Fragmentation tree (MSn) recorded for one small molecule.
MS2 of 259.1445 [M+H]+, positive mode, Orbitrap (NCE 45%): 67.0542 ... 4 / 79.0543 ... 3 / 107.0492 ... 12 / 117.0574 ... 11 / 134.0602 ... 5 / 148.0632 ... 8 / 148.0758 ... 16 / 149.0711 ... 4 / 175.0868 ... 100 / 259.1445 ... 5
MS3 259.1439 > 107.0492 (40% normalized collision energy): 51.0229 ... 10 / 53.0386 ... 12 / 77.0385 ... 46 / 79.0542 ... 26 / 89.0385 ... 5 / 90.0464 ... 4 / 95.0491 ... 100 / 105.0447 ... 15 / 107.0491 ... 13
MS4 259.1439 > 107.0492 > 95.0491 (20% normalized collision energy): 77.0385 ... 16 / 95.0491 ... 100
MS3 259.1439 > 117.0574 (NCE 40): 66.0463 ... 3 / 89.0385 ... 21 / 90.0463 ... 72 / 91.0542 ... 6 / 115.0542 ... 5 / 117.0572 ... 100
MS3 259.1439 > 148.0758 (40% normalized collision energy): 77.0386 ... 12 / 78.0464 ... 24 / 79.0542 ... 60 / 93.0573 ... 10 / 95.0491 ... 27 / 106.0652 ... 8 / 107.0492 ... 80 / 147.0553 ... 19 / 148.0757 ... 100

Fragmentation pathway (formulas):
C15H19N2O2+ -(C8H12N2O)-> C7H7O+ -(C)-> C6H7O+
formula: C15H18N2O2
smiles: Cc1cccc2nc(N3CCOCC4(CC4)C3)oc12
